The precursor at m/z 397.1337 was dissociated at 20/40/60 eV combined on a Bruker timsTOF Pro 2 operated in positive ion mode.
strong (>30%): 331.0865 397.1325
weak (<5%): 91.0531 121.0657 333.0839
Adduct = [M+Na]+
Candidate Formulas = C20H20F2N2O3 (+0.7 ppm), C15H20F6N2O2 (+4.2 ppm), C15H29ClFO5P (+5.2 ppm), C10H21ClF6N6 (+6.5 ppm), C17H24F2N2O3S (-8.3 ppm); 98 CHNOPSFCl formulas within 10 ppm
Formula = C20H20F2N2O3
Groups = amide, imide, benzene ring, aryl fluoride
Smiles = CC(c1ccc(F)c(F)c1)N(C)C(=O)CN1C(=O)C2C3C=CC(C3)C2C1=O
